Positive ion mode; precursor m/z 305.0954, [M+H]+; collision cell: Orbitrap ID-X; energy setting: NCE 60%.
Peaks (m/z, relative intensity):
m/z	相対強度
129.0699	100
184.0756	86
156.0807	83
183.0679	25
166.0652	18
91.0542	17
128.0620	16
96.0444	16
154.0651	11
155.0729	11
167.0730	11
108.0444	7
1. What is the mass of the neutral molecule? 304.0882
2. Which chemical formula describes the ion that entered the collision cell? C15H17N2O3S+
3. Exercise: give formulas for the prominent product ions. 184.0756 C12H10NO+; 183.0679 C12H9NO+; 156.0807 C11H10N+
4. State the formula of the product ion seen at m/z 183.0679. C12H9NO+
5. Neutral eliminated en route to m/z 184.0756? C3H7NO2S
6. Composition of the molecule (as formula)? C15H16N2O3S
7. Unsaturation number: 9
8. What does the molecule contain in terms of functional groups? sulfonamide, benzene ring, pyridine
9. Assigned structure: O=S(=O)(NCc1cccnc1Oc1ccccc1)C1CC1
10. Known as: N-[(2-PHENOXYPYRIDIN-3-YL)METHYL]CYCLOPROPANESULFONAMIDE
